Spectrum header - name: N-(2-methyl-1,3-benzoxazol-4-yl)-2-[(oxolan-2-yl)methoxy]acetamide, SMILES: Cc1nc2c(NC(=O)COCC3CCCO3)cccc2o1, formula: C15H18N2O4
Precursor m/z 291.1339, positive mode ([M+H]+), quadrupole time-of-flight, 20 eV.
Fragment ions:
291.1344 = 1.00
115.0758 = 0.77
161.0712 = 0.65
85.0653 = 0.45
207.0770 = 0.11
273.1240 = 0.10
255.1133 = 0.06
159.0558 = 0.06
189.0663 = 0.05
149.0714 = 0.05
73.0655 = 0.04
83.0498 = 0.04
71.0498 = 0.04
67.0548 = 0.03
125.0601 = 0.03
175.0874 = 0.02
